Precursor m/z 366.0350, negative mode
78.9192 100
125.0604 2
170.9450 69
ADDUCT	[M-H]-
FORMULA	C16H18BrNO4
PRECURSOR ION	C16H17BrNO4-
DIAGNOSTIC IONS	78.9192 = bromide
SMILES	O=C(NCC(Oc1ccc(Br)cc1)C(=O)O)C1CC=CCC1
INSTRUMENT	Bruker timsTOF Pro 2
COLLISION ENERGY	60 eV
CCS	184.3
